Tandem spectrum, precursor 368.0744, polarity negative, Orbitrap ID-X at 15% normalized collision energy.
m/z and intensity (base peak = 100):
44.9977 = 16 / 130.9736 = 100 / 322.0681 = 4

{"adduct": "[M+HCOO]-", "candidate_formulas": "C14H17N3O2S2 (-0.1 ppm), C11H13ClF3N5O (+0.4 ppm), C9H12F3N7OS (-4.4 ppm), C9H18ClF3N3O2P (-4.7 ppm); 37 CHNOPSFCl formulas within 5 ppm", "formula": "C14H17N3O2S2", "neutral_losses": "CH2O2 (formic acid from the adduct) to 322.0681", "smiles": "CCOc1ccc(NC(=O)CCSc2nnc(C)s2)cc1"}
